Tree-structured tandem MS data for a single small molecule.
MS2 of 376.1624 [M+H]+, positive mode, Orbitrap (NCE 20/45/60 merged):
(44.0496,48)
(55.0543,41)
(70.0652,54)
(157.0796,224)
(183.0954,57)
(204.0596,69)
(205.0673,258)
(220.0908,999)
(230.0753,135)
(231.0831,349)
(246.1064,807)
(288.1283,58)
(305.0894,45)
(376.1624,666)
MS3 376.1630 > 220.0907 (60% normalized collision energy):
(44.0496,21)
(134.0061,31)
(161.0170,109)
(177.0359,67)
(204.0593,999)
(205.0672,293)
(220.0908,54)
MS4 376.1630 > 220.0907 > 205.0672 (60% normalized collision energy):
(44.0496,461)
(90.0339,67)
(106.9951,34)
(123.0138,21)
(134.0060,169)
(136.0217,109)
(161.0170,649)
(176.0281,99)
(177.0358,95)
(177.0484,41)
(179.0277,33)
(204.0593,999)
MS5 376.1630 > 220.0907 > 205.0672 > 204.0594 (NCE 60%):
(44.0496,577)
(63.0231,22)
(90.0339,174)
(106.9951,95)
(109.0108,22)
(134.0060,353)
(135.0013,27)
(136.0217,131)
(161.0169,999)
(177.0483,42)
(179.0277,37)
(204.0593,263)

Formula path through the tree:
C18H26N5S2+ -(C7H12N2S)-> C11H14N3S+ -(CH3)-> C10H11N3S+ -(H)-> C10H10N3S+
FORMULA	C18H25N5S2
SMILES	CC(C)c1cc2c(N3CCN(C4=NCC(C)(C)S4)CC3)ncnc2s1
NAME	MI-3
